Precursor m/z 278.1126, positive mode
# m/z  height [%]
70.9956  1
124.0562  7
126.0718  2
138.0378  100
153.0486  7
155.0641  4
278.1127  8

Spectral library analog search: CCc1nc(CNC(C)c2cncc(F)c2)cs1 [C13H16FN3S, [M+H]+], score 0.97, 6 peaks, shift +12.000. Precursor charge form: [M+H]+. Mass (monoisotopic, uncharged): 277.1049. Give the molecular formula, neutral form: C14H16FN3S. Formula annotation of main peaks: 155.0641 C7H11N2S+, 153.0486 C7H9N2S+, 138.0378 C7H8NS+, 124.0562 C7H7FN+. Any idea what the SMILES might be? CC(NCc1csc(C2CC2)n1)c1cncc(F)c1. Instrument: Bruker timsTOF Pro 2. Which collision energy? 20 eV. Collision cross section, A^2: 161.5.
